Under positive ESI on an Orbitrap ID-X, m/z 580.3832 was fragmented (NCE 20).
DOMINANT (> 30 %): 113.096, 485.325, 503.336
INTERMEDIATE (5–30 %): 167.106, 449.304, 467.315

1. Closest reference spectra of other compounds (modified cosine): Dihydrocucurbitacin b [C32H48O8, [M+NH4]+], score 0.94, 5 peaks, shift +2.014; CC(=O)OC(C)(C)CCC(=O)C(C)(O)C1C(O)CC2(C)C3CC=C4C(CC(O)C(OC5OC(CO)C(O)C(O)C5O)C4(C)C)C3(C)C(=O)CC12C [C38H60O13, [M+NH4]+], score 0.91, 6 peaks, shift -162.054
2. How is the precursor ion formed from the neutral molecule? [M+NH4]+
3. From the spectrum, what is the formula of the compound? C32H50O8
4. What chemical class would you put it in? Cucurbitacins
5. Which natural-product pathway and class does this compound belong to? Terpenoids; Triterpenoids; Cucurbitane triterpenoids
6. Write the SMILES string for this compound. CC12C(=O)CC3(C)C(C(C)(O)C(=O)CCC(C)(C)OC(C)=O)C(O)CC3(C)C1CC=C1C2CC(O)C(O)C1(C)C
7. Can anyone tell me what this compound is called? Cucurbitacin IIa
8. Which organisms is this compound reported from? Hemsleya pengxianensis, Hemsleya graciliflora and 1 more
